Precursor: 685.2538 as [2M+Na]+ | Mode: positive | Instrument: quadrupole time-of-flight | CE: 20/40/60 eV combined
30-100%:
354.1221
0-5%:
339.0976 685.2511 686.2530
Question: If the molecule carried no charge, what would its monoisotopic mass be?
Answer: 331.1321
Question: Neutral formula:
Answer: C20H17N3O2
Question: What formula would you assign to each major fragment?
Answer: 354.1221 C20H17N3NaO2+
